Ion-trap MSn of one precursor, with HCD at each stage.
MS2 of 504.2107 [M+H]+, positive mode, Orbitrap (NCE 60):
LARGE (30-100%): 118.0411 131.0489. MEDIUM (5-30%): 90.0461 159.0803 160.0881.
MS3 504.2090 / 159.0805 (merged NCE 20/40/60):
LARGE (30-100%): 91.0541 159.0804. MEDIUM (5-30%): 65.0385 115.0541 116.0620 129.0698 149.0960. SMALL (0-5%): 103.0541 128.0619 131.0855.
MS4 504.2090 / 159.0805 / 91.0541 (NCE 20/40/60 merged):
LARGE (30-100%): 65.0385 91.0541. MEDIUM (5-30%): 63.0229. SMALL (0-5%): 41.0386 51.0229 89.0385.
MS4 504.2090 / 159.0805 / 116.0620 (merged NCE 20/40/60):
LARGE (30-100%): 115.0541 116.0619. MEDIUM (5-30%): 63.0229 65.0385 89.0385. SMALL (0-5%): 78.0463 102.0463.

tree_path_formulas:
C26H29F3N3O4+, minus C15H18F3N3O3 gives C11H11O+, minus C4H4O gives C7H7+
C26H29F3N3O4+, minus C15H18F3N3O3 gives C11H11O+, minus C2H3O gives C9H8+
1. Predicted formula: C26H28F3N3O4
2. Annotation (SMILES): CCCC(Oc1cc(C)c(-n2cc(C(F)(F)F)cn2)c(C)c1)c1ccc(C(=O)NCCC(=O)O)cc1
3. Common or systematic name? glucagon receptor antagonists-4
